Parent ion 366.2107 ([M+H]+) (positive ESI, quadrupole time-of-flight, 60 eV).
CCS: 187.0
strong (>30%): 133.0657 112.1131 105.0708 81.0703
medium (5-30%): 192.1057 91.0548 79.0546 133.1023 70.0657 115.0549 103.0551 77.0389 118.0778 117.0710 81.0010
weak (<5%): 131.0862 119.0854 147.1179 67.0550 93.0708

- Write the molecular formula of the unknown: C20H31NO3S
- SMILES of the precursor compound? O=C(CCc1ccc(C(C)C)cc1)N(C)C1CCCCC1S(C)(=O)=O
